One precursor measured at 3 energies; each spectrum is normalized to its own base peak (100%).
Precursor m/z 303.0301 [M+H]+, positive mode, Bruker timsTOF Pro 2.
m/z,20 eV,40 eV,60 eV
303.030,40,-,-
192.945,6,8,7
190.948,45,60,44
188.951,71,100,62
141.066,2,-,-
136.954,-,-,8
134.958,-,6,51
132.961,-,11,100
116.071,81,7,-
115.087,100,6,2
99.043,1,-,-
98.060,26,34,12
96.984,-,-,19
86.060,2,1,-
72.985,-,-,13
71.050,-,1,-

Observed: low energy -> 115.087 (C5H11N2O+) base peak; high energy -> 132.961 (C5H3Cl2+) base peak.
Fragments	188.951 C7H3Cl2O2+; 132.961 C5H3Cl2+; 115.087 C5H11N2O+; 98.060 C5H8NO+; 96.984 C5H2Cl+
Formula	C12H12Cl2N2O3
Smiles	NC(=O)CC1CN(C(=O)c2c(O)cc(Cl)cc2Cl)C1
